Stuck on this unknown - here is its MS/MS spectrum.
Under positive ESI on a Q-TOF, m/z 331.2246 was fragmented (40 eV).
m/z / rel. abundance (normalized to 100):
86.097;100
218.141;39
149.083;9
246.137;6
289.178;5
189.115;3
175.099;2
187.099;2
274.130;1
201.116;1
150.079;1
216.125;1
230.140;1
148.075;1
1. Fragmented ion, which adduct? [M+H]+
2. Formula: C17H26N6O
3. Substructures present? amide; tertiary amine; pyrrolidine; imidazole
4. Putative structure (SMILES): Cc1cn2nc(NC3CCN(C(=O)CN(C)C(C)C)C3)ccc2n1
